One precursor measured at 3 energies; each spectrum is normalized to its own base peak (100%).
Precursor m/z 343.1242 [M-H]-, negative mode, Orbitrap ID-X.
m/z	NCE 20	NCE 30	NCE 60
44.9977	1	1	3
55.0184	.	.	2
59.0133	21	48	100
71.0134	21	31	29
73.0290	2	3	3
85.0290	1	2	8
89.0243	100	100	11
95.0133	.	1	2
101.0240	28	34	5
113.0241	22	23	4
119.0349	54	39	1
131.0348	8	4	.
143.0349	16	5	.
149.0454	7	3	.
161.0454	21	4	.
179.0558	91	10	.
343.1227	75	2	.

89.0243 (C3H5O3-) rules the low-energy spectrum, and 59.0133 (C2H3O2-) rules the high-energy one.
fragments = 179.0558 C6H11O6-, 161.0454 C6H9O5-, 143.0349 C6H7O4-, 119.0349 C4H7O4-, 113.0241 C5H5O3-, 101.0240 C4H5O3-, 89.0243 C3H5O3-, 71.0134 C3H3O2-
formula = C12H24O11
class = Lipids and lipid-like molecules > Fatty Acyls > Fatty acyl glycosides
np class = Carbohydrates / Saccharides / Disaccharides
smiles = OCC(O)C(OC1OC(CO)C(O)C(O)C1O)C(O)C(O)CO
